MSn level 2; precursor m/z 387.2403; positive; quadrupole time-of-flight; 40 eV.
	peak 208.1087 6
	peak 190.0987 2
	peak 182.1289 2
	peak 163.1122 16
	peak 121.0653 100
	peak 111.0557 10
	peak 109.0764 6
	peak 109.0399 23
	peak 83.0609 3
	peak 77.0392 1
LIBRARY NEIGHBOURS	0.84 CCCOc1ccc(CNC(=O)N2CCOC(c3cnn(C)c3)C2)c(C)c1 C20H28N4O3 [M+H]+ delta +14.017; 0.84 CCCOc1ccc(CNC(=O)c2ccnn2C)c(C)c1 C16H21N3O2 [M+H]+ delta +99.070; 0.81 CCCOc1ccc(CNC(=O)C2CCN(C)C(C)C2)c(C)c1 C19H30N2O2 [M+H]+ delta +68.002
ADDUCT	[M+H]+
CANDIDATE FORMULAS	C21H30N4O3 (+3.2 ppm), C21H38O2S2 (+4.4 ppm), C11H34N10OS2 (-7.3 ppm), C13H29F3N8O2 (-9.1 ppm); 48 CHNOPSFCl formulas within 10 ppm
FORMULA	C21H30N4O3
SMILES	CCCOc1ccc(CNC(=O)N2CCOC(C)(c3cnn(C)c3)C2)c(C)c1
NAME	2-methyl-2-(1-methyl-1H-pyrazol-4-yl)-N-[(2-methyl-4-propoxyphenyl)methyl]morpholine-4-carboxamide
